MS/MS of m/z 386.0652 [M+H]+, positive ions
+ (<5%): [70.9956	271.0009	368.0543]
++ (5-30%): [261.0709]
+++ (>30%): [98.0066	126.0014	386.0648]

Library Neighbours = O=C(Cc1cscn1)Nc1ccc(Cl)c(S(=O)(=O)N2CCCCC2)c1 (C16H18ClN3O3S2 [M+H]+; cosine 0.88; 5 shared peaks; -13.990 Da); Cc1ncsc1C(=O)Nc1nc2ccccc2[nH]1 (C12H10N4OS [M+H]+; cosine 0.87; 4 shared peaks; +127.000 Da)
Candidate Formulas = C14H15N3O8S (-0.2 ppm), C15H16FN3O4S2 (+3.4 ppm), C13H15F4N3O2S2 (+9.7 ppm); 172 CHNOPSFCl formulas within 10 ppm
Formula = C15H16FN3O4S2
Rdbe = 9
Groups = amide; sulfonamide; benzene ring; morpholine; thiazole; aryl fluoride
Smiles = O=C(Cc1cscn1)Nc1cc(S(=O)(=O)N2CCOCC2)ccc1F
Instrument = Bruker timsTOF Pro 2
Collision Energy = 20 eV
